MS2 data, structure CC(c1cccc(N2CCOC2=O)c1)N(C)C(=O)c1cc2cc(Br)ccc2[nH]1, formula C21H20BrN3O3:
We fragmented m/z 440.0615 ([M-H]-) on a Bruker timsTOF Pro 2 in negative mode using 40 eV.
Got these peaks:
78.918;45
192.953;41
193.961;100
207.976;2
220.948;3
221.956;4
248.965;4
250.982;91
339.051;4
396.071;46
440.060;47
Collision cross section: 193.0
